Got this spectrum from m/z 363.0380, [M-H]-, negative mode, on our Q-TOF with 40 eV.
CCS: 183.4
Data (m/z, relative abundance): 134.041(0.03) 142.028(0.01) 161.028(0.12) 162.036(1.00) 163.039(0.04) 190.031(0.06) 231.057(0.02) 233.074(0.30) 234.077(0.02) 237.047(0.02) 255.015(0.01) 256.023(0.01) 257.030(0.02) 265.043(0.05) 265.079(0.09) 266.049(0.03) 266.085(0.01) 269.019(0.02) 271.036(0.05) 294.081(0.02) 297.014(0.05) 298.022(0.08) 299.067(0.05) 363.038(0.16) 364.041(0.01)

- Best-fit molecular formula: C17H14ClFN2O2S
- 2D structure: CCN(Cc1ccc(Cl)s1)C(=O)c1cc(=O)[nH]c2cc(F)ccc12
